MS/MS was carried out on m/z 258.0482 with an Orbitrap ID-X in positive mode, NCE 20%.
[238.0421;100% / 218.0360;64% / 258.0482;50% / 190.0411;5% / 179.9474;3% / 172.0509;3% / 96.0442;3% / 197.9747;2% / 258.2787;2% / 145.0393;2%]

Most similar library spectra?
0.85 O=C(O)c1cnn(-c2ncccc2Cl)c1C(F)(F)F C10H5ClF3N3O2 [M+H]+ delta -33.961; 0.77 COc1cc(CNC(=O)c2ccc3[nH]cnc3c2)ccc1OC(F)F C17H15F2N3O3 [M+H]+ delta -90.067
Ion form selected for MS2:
[M+H]+
Formulas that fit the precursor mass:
C8H3N9O2 (-0.2 ppm), C10H6F3N3O2 (-1.1 ppm), C6H12ClN3O6 (-2.1 ppm), C6H13FN3O3PS (+3.9 ppm); 14 CHNOPSFCl formulas within 5 ppm
What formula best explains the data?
C10H6F3N3O2
Product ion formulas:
238.0421 C10H6F2N3O2+; 218.0360 C10H5FN3O2+; 190.0411 C9H5FN3O+
Losses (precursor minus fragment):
FH (hydrogen fluoride) to 238.0421
Unsaturation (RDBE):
8
What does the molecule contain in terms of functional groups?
carboxylic acid; pyridine; pyrazole; trifluoromethyl
Tentative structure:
O=C(O)c1cnn(-c2ccccn2)c1C(F)(F)F
